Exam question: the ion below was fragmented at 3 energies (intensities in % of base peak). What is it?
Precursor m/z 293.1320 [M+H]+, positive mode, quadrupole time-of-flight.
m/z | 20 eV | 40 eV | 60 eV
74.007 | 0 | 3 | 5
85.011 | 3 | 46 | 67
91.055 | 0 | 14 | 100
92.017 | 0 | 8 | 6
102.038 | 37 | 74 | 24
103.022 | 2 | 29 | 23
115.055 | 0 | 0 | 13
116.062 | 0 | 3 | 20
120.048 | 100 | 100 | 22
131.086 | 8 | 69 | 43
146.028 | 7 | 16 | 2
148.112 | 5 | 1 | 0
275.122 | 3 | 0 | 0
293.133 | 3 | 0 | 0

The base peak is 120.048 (C4H10NOS+) when the collision energy is low and 91.055 (C7H7+) when it is high.
1. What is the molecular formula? C15H20N2O2S
2. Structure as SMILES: CC1c2ccccc2CC1NC(=O)NC1CCS(=O)C1
